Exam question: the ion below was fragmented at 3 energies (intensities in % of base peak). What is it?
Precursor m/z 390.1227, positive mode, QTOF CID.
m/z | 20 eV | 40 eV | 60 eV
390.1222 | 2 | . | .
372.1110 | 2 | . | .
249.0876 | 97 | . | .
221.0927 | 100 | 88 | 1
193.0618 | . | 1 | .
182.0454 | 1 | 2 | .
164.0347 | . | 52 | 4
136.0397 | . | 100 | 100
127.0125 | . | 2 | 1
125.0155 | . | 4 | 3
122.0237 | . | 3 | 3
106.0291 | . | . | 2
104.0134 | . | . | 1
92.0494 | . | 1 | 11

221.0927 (C11H13N2O3+) is most intense at low collision energy but is overtaken by 136.0397 (C7H6NO2+) at high collision energy.
ADDUCT: [M+H]+
FORMULA: C19H20ClN3O4
SMILES: CCN(CC(=O)NCc1ccc(Cl)cc1)C(=O)c1cccc(C(=O)OC)n1
